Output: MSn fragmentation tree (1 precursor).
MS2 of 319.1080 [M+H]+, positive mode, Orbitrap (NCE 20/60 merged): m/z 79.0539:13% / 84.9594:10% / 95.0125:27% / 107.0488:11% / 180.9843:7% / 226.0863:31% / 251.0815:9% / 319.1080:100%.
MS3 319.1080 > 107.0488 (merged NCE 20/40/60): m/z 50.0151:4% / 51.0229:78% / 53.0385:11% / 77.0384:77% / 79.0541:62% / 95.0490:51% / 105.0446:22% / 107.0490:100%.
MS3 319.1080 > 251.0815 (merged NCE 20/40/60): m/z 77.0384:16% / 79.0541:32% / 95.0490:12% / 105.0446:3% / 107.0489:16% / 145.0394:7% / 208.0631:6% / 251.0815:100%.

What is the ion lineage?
C19H15N2O3+ -(C4H4O)-> C15H11N2O2+
{"formula": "C19H14N2O3", "smiles": "Cc1ccc2nc(-c3ccc(NC(=O)c4ccco4)cc3)oc2c1"}
